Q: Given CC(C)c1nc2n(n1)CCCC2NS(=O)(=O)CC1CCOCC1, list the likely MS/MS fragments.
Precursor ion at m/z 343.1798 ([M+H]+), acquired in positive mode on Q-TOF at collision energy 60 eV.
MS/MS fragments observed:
M/Z	68.0499	69.0701	70.0656	79.0548	81.0701	95.0615	97.0768	110.0720	111.0662	112.0878	122.0728	124.0751	137.0824	139.0989	148.0880	149.0952	152.1052	152.1193	164.1195	179.1301
rel_int	978	50	217	82	88	142	323	49	49	106	291	48	54	67	42	47	43	171	1000	112
Collision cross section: 185.2
